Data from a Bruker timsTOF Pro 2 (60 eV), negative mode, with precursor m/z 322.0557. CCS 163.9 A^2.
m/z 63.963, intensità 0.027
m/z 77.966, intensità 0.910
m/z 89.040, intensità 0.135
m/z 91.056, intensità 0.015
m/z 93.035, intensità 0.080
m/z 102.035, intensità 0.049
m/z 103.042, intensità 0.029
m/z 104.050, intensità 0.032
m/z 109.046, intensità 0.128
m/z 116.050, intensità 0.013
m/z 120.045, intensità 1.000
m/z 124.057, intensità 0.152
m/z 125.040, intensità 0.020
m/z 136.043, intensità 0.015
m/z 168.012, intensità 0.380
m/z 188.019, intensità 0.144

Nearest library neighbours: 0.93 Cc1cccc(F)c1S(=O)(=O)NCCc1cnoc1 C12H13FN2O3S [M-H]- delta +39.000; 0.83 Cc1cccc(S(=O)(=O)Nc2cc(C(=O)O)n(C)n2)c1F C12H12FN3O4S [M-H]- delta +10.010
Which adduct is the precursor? [M-H]-
Exact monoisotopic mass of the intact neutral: 323.0628
Provide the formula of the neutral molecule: C15H14FNO4S
Connectivity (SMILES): Cc1cccc(F)c1S(=O)(=O)NCc1cccc(C(=O)O)c1
Molecule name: 3-[(2-fluoro-6-methylbenzenesulfonamido)methyl]benzoic acid
